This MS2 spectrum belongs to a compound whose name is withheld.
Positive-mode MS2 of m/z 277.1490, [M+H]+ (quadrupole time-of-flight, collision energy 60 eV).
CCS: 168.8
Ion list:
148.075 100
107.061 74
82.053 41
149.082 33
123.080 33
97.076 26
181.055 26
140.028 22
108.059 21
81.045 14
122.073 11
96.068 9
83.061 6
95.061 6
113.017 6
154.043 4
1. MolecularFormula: C14H20N4S
2. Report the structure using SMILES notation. Cc1cc2nnc(SC3CCCC3(C)C)n2c(C)n1
3. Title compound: 3-[(2,2-dimethylcyclopentyl)sulfanyl]-5,7-dimethyl-[1,2,4]triazolo[4,3-c]pyrimidine
